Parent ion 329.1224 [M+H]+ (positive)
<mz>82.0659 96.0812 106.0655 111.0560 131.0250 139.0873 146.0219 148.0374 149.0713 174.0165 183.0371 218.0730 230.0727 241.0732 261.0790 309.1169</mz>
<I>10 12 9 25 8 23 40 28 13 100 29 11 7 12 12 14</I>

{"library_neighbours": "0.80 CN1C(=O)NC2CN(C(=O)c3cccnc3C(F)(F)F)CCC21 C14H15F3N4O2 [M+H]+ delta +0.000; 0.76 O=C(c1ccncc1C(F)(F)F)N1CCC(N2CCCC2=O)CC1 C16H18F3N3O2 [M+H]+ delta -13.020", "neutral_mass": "328.1147", "formula": "C14H15F3N4O2", "fragments": "309.1169 C14H15F2N4O2+; 174.0165 C7H3F3NO+; 149.0713 C8H9N2O+; 148.0374 C6H5F3N+; 146.0219 C6H3F3N+", "smiles": "CN1C(=O)NC2CN(C(=O)c3ccncc3C(F)(F)F)CCC21", "instrument": "Bruker timsTOF Pro 2", "collision_energy": "40 eV", "ccs": "169.7"}
